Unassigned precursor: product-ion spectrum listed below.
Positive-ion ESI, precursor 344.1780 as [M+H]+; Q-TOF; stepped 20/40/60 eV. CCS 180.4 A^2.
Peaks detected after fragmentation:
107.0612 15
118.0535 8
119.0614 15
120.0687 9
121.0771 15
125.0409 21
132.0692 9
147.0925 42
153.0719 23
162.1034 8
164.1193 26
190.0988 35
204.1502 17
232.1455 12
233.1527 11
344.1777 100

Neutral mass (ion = [M+H]+): 344.1780 - 1.0073 = 343.1707 Da.
43 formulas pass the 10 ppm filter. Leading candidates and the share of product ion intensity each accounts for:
C16H23F2N3O3 -0.1 ppm, 100%
C12H22FN9S +1.3 ppm, 100%
C20H26NO2P +1.8 ppm, 100%
C19H25N3OS -3.2 ppm, 100%
C19H22FN3O2 +3.3 ppm, 100%
Fragment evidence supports C19H22FN3O2 and C16H23F2N3O3 equally; accepted formula C19H22FN3O2 at +3.3 ppm with RDBE 10.
Taking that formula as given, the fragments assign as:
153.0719 C9H10FO+, loss of C10H13N3O
125.0409 C7H6FO+, loss of C12H17N3O
120.0687 C7H8N2+, loss of C12H15FNO2
Cleaved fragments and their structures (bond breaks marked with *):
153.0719 *C(CC)Oc1ccccc1F
125.0409 *C(*)Oc1ccccc1F
These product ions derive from C1CN(C(=O)C(CC)Oc2ccccc2F)CCC1c1ccncn1, molecular formula C19H22FN3O2.
